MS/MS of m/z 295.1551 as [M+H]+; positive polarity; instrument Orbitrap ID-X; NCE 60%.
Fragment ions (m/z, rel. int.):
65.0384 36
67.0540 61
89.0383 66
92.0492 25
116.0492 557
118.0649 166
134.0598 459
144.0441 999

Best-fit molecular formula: C17H18N4O. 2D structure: O=C(NC1CC(Cn2cccn2)C1)c1cc2ccccn2c1.
